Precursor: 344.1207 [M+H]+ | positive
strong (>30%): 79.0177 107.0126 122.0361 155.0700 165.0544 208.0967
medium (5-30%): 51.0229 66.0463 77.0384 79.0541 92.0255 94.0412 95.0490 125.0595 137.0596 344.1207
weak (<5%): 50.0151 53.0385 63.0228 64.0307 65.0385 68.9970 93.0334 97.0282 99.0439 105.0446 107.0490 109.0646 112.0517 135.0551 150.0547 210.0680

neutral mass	343.1144
candidate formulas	C10H17ClF3N7O (-0.3 ppm), C11H23FN3O4PS (+1.0 ppm), C12H20ClF6NO (-1.0 ppm), C15H16F3N3O3 (-2.8 ppm), C16H20F2NO3P (-4.3 ppm); 38 CHNOPSFCl formulas within 5 ppm
formula	C15H16F3N3O3
diagnostic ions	77.0384 = phenyl
rdbe	8
smiles	COc1cc(OC)cc(C(=O)NCCn2ccc(C(F)(F)F)n2)c1
instrument	Orbitrap ID-X, MSn scans merged into one pseudo-MS2
collision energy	stepped or merged NCE 20/30/40/60
